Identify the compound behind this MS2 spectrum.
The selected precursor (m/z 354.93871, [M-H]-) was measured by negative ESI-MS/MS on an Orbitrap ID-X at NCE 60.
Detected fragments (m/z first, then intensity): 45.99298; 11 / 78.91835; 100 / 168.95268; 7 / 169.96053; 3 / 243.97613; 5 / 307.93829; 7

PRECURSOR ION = C12H8BrN2O4S-
DIAGNOSTIC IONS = 78.91835 = bromide
FORMULA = C12H9BrN2O4S
SMILES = O=[N+]([O-])c1ccccc1S(=O)(=O)Nc1ccc(Br)cc1
